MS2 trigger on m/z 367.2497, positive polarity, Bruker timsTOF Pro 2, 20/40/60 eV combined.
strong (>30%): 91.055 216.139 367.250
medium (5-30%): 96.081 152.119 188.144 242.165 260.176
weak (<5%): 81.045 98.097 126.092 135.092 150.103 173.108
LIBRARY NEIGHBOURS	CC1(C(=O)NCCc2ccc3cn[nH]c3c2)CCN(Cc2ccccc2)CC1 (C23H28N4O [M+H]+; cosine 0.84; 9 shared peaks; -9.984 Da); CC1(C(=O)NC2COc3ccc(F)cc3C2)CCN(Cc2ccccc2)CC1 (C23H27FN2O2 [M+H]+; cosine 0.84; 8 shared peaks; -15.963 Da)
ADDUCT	[M+H]+
CANDIDATE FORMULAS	C22H30N4O (+1.3 ppm), C22H38S2 (+2.5 ppm), C14H34N6O3S (+3.0 ppm), C17H30F4N4 (+4.8 ppm), C19H36F2O2S (+5.5 ppm); 27 CHNOPSFCl formulas within 10 ppm
FORMULA	C22H30N4O
DIAGNOSTIC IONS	91.055 = benzyl/tropylium
RDBE	10
GROUPS	amide, tertiary amine, benzene ring, piperidine, pyrazole
SMILES	CC1(C(=O)N2CCCC(c3ccn[nH]3)C2)CCN(Cc2ccccc2)CC1
